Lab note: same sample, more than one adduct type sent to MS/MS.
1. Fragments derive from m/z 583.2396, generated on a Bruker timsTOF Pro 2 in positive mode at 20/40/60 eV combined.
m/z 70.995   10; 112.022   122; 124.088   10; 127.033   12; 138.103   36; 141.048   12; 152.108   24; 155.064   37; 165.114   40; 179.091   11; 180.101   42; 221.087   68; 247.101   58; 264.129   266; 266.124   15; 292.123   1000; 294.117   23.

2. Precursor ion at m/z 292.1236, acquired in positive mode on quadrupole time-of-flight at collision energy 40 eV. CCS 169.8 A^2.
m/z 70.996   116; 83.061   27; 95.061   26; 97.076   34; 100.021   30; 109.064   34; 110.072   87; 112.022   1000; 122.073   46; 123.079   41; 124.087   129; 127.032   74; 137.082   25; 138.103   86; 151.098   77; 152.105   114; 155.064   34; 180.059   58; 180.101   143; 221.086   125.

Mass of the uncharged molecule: 291.1162 from 583.2396 as [2M+H]+, 291.1163 from 292.1236 as [M+H]+.
{"formula": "C13H17N5OS", "fragments": "from the [2M+H]+ precursor, 292.123 C13H18N5OS+; 264.129 C12H18N5S+; 247.101 C12H15N4S+; 165.114 C8H13N4+; 112.022 C5H6NS+", "smiles": "Cc1nc(CN2CCN(c3cnn(C)c3)C(=O)C2)cs1", "name": "4-[(2-methyl-1,3-thiazol-4-yl)methyl]-1-(1-methyl-1H-pyrazol-4-yl)piperazin-2-one"}
